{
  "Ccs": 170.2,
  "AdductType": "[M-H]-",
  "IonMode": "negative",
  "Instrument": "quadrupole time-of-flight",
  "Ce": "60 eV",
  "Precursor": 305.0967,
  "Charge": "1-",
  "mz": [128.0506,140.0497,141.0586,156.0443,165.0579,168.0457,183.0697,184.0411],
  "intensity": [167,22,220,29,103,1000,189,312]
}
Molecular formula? C15H18N2O3S
Can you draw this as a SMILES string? CCN(C)S(=O)(=O)c1ccc(NC(C)=O)c2ccccc12
Compound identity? N-{4-[ethyl(methyl)sulfamoyl]naphthalen-1-yl}acetamide
